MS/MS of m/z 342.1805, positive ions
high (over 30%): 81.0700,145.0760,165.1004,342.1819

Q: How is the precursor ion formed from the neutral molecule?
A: [M+Na]+
Q: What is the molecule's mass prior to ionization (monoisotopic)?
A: 319.1896
Q: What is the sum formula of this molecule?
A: C17H25N3O3
Q: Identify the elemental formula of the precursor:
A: C17H25N3NaO3+
Q: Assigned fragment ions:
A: 165.1004 C7H14N2NaO+; 145.0760 C9H9N2+; 81.0700 C6H9+
Q: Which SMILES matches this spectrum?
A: COCc1ccccc1CNC(=O)N1CCCN(C(C)=O)CC1
Q: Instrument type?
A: Orbitrap ID-X
Q: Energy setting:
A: NCE 45%
